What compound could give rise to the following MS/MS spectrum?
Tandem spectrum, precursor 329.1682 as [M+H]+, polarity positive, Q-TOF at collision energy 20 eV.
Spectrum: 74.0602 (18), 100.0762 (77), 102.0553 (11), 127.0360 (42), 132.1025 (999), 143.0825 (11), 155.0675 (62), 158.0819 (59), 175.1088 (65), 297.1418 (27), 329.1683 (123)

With [M+H]+ as the ion type, we get M = 329.1682 - 1.0073 = 328.1609.
Mass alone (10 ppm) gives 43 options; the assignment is C16H22F2N2O3, error +3.3 ppm, RDBE 6.
MS2 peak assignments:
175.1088 C7H15N2O3+, loss of C9H8F2
158.0819 C7H12NO3+, loss of C9H11F2N
155.0675 C9H9F2+, loss of C7H14N2O3
132.1025 C6H14NO2+, loss of C10H9F2NO
127.0360 C7H5F2+, loss of C9H18N2O3
100.0762 C5H10NO+, loss of C11H13F2NO2; methylene-morpholinium
Cleaved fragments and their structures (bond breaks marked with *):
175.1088 *NC(=O)N1CCOC(COC)C1
158.0819 *C(=O)N1CCOC(COC)C1
155.0675 *C(CC)c1ccc(F)cc1F
132.1025 *N1CCOC(COC)C1
Identified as N-[1-(2,4-difluorophenyl)propyl]-2-(methoxymethyl)morpholine-4-carboxamide (C16H22F2N2O3); SMILES: CCC(NC(=O)N1CCOC(COC)C1)c1ccc(F)cc1F
